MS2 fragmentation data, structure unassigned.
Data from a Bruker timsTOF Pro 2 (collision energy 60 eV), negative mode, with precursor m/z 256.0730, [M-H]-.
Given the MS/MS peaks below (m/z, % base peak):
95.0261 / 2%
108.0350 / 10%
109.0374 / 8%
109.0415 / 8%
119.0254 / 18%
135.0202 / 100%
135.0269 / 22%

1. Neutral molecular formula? C13H11N3O3
2. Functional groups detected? amide, benzene ring, pyridine
3. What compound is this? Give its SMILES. NC(=O)c1cccc(C(=O)Nc2ncccc2O)c1
